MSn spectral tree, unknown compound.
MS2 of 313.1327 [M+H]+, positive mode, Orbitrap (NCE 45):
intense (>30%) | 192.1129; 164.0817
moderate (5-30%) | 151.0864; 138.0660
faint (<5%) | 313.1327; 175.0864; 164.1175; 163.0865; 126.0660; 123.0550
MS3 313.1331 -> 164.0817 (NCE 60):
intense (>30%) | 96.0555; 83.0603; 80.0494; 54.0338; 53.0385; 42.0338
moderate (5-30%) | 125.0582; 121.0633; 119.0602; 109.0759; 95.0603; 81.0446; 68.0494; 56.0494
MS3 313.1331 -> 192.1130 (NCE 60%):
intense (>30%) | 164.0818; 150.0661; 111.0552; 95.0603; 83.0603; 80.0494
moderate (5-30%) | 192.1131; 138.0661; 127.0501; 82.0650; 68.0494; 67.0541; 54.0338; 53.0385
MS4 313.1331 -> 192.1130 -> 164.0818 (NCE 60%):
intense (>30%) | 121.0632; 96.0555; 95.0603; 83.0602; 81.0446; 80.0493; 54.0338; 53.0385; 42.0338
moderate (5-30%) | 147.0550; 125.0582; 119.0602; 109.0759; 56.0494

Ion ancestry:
C13H21N4O3S+ -(C5H11NO2S)-> C8H10N3O+
C13H21N4O3S+ -(C3H7NO2S)-> C10H14N3O+ -(C2H4)-> C8H10N3O+
{"formula": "C13H20N4O3S", "smiles": "Cn1ccnc(N2CCCC(NS(=O)(=O)C3CC3)C2)c1=O", "name": "N-[1-(4-methyl-3-oxo-3,4-dihydropyrazin-2-yl)piperidin-3-yl]cyclopropanesulfonamide"}
